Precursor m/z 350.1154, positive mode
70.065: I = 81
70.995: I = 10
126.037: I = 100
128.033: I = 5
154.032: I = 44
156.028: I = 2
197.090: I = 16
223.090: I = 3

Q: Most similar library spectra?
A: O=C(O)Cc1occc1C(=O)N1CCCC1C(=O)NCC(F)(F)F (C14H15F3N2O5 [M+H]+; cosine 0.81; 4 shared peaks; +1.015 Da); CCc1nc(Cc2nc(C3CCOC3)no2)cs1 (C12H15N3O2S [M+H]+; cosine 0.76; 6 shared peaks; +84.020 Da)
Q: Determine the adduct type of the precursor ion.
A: [M+H]+
Q: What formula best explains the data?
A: C14H18F3N3O2S
Q: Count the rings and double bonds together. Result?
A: 6
Q: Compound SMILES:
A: CCc1nc(CC(=O)N2CCCC2C(=O)NCC(F)(F)F)cs1
Q: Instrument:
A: Bruker timsTOF Pro 2
Q: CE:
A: 40 eV
Q: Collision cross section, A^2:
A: 172.7
